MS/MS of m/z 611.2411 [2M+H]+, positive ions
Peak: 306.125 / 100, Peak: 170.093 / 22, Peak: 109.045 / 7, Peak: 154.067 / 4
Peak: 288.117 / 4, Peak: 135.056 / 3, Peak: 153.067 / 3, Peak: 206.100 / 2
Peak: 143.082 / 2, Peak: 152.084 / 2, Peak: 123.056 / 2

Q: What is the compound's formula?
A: C15H16FN3O3
Q: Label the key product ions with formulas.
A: 306.125 C15H17FN3O3+, 154.067 C8H9FNO+, 109.045 C7H6F+
Q: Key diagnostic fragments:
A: 109.045 = fluorobenzyl
Q: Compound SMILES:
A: O=C(Cc1ccccc1F)NC1COCC1Oc1cn[nH]c1
Q: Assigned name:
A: 2-(2-fluorophenyl)-N-[(3S,4S)-4-(1H-pyrazol-4-yloxy)oxolan-3-yl]acetamide
Q: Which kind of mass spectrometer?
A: Bruker timsTOF Pro 2
Q: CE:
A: stepped 20/40/60 eV
Q: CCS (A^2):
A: 231.7
